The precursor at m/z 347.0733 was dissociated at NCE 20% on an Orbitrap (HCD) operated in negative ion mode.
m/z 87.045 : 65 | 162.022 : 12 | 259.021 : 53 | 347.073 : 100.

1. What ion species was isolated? [M-H]-
2. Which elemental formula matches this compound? C13H20N2O5S2
3. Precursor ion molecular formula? C13H19N2O5S2-
4. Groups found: carboxylic acid; alcohol; sulfonamide; piperidine; thiazole
5. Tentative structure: Cc1ncc(S(=O)(=O)N2CCC(O)(C(C)(C)C(=O)O)CC2)s1
